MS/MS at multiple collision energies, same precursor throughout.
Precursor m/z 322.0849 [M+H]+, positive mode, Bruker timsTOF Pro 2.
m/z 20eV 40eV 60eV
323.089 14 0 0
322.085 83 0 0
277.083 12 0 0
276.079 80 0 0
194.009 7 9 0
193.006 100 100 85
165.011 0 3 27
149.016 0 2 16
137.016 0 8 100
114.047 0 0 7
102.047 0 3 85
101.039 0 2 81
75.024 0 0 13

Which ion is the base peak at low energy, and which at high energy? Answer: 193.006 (C10H6ClO2+) and 137.016 (C8H6Cl+), respectively.
Neutral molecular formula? C16H16ClNO4. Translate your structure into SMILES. Cc1c(C(=O)N2CCC(C)(C(=O)O)C2)oc2c(Cl)cccc12.
